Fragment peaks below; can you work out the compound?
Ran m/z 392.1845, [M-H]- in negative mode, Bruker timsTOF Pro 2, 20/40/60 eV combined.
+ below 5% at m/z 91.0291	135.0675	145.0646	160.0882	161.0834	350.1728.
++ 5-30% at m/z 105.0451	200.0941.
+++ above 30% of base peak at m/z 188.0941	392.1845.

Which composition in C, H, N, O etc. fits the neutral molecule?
C20H23N7O2
Structure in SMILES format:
CCc1nnc(C2CN(C(=O)c3cccc(CNC(C)=O)c3)Cc3c[nH]nc32)[nH]1
